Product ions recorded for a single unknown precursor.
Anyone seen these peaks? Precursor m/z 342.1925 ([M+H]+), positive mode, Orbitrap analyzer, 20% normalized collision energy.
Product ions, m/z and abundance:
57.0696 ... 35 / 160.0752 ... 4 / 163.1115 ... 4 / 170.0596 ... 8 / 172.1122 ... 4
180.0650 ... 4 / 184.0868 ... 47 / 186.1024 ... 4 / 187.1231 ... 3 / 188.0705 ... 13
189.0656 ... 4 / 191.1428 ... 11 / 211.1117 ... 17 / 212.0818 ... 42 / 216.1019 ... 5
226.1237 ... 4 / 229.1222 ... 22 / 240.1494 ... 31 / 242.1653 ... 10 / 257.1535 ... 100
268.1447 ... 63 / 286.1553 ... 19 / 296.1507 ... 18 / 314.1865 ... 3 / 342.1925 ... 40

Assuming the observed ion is [M+H]+, M is 342.1925 - 1.0073 = 341.1852 Da.
16 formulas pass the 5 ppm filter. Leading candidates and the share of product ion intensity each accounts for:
C18H23N5O2 +0.1 ppm, 96%
C9H25FN9O2P -0.2 ppm, 88%
C10H27N7O4S +2.1 ppm, 89%
In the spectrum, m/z 172.1122 is attributed to C12H14N+ from C18H23N5O2, which C10H27N7O4S cannot reproduce.
Fragment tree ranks C18H23N5O2 first (+0.1 ppm, RDBE 10).
MS2 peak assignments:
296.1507 C16H18N5O+, loss of ethanol (C2H6O)
257.1535 C17H21O2+, loss of CH3N5
229.1222 C15H17O2+, loss of C3H7N5
184.0868 C11H10N3+, loss of C7H14N2O2
57.0696 C4H9+, loss of C14H15N5O2; butyl cation
The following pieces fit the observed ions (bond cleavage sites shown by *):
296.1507 *C(=O)C1=C(C)Nc2nnnn2C1c1ccc(C(C)(C)C)cc1
257.1535 *C(C)=C(C(=O)OCC)C(*)c1ccc(C(C)(C)C)cc1
57.0696 *C(C)(C)C
Identified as ethyl 7-(4-tert-butylphenyl)-5-methyl-4,7-dihydrotetraazolo[1,5-a]pyrimidine-6-carboxylate (C18H23N5O2); SMILES: CCOC(=O)C1=C(C)Nc2nnnn2C1c1ccc(C(C)(C)C)cc1
